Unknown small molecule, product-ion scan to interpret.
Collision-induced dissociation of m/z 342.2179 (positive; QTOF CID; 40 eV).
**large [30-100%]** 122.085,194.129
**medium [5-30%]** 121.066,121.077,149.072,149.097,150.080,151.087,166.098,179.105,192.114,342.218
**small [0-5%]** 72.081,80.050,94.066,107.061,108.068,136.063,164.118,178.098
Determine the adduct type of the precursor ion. [M+H]+
What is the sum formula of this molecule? C20H27N3O2
Molecular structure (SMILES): CC(Cc1ccc(OC)cc1)N(CC)C(=O)c1ccnc(N(C)C)c1
